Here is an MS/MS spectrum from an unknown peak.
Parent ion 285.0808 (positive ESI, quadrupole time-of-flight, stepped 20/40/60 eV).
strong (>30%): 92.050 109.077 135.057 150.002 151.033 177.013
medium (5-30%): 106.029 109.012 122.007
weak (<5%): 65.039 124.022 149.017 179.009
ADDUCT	[M+H]+
FORMULA	C14H12N4OS
SMILES	O=C(NCc1ccccn1)Nc1nc2ccccc2s1
